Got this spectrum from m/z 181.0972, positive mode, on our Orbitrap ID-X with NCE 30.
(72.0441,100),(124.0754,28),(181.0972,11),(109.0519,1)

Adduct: [M]+
Formula: C9H13N2O2+
Name: pyridostigmine
Smiles: CN(C)C(=O)Oc1ccc[n+](C)c1
